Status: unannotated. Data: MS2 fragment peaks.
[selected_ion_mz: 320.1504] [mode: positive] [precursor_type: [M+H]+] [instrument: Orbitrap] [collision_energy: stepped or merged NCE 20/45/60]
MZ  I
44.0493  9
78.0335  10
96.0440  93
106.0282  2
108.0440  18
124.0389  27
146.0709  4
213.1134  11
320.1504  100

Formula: C18H17N5O
Groups: amide, aniline nitrogen, nitrile, pyridine, pyrrolidine
Smiles: N#Cc1ccc(N2CC3CN(C(=O)c4ccccn4)CC3C2)nc1
